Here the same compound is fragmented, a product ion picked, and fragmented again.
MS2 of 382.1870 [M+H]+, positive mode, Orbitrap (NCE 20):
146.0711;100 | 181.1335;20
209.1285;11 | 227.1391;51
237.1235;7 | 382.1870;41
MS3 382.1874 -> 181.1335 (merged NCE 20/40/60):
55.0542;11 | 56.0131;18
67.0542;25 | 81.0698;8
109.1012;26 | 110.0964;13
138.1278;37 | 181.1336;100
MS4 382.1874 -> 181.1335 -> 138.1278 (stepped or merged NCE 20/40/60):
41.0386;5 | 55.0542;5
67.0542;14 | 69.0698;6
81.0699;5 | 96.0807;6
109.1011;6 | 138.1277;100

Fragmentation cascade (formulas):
C20H24N5O3+ -(C10H7N3O2)-> C10H17N2O+ -(CHNO)-> C9H16N+
Q: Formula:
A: C20H23N5O3
Q: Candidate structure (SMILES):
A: CC1CC(C)CC2(C1)NC(=O)N(CC(=O)Nc1ccc3nccnc3c1)C2=O
